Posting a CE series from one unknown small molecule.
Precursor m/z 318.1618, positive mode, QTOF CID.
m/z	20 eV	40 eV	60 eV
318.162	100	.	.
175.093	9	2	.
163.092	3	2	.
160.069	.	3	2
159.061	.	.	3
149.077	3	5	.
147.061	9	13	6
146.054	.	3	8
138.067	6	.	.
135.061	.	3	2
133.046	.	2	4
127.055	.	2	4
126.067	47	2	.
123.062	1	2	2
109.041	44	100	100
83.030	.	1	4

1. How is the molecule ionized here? [M+H]+
2. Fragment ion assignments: 147.061 C10H8F+
3. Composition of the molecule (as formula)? C17H20FN3O2
4. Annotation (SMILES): Cc1cc(C(=O)NCC2(c3ccc(F)cc3)CCOCC2)[nH]n1
